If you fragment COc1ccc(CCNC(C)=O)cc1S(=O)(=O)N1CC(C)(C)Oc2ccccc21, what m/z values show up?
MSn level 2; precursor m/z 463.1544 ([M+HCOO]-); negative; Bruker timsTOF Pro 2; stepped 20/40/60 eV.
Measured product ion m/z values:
103.0537 (16) [C8H7-]
107.0391 (17) [C6H5NO-]
162.0933 (53) [C10H12NO-]
184.0122 (12)
193.0678 (10)
193.0722 (10)
193.0776 (11)
194.0136 (20)
195.0123 (8) [C9H7O3S-]
256.0657 (100) [C11H14NO4S-]
387.0502 (9)
387.0626 (9)
403.1340 (25) [C20H23N2O5S-]
417.1503 (20) [C21H25N2O5S-]
463.1556 (65)
